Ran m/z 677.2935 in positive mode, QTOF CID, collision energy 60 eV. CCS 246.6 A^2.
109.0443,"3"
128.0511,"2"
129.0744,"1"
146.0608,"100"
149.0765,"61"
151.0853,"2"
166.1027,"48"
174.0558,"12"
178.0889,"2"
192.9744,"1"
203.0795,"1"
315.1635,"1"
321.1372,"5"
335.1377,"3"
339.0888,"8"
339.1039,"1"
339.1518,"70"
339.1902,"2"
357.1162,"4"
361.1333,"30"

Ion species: [2M+H]+
State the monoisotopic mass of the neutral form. 338.1431
What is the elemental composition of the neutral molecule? C20H19FN2O2
Which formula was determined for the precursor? C40H39F2N4O4+
Class-specific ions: 109.0443 = fluorobenzyl
What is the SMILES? O=C1Nc2ccccc2C1CC(=O)N1CCCC1c1ccc(F)cc1
Title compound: 3-{2-[2-(4-fluorophenyl)pyrrolidin-1-yl]-2-oxoethyl}-2,3-dihydro-1H-indol-2-one
